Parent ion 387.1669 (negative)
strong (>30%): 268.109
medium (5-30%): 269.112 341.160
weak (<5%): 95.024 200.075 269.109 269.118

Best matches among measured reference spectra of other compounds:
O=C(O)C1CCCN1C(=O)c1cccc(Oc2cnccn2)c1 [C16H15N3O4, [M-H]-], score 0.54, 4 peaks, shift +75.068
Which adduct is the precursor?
[M+HCOO]-
Neutral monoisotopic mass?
342.1692
MolecularFormula:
C18H22N4O3
Annotated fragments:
341.160 C18H21N4O3-, 268.109 C15H14N3O2-
Which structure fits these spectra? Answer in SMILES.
CNC(=O)CC1(O)CCCN(C(=O)c2cncn2-c2ccccc2)C1
What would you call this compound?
2-[3-hydroxy-1-(1-phenyl-1H-imidazole-5-carbonyl)piperidin-3-yl]-N-methylacetamide
Instrument:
Bruker timsTOF Pro 2
Collision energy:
stepped 20/40 eV
CCS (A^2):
186.2
